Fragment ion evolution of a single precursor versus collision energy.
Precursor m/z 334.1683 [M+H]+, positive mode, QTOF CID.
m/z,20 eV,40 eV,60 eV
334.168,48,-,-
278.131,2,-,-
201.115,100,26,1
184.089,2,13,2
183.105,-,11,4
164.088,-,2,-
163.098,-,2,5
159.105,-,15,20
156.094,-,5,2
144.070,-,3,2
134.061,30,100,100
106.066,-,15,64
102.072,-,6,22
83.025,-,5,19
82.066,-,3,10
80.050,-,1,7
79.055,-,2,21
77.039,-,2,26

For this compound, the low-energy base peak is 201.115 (C8H14FN4O+) and the high-energy base peak is 134.061 (C8H8NO+).
1. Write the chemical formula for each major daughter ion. 201.115 C8H14FN4O+, 184.089 C8H11FN3O+, 183.105 C8H12FN4+, 159.105 C6H12FN4+, 134.061 C8H8NO+, 106.066 C7H8N+, 102.072 C5H9FN+
2. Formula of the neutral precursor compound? C16H20FN5O2
3. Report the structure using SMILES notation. Cc1ccc(CC(=O)NCC2CC(F)CN2c2nnc(C)o2)cn1
